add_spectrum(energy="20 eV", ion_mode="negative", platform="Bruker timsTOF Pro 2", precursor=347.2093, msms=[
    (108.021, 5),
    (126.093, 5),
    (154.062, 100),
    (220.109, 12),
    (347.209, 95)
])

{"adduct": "[M-H]-", "formula": "C18H28N4O3", "smiles": "CCOC(=O)c1c[nH]n(C2CCN(C(=O)C3CCCCC3)CC2)c1=N", "name": "ethyl 2-(1-cyclohexanecarbonylpiperidin-4-yl)-3-imino-2,3-dihydro-1H-pyrazole-4-carboxylate"}
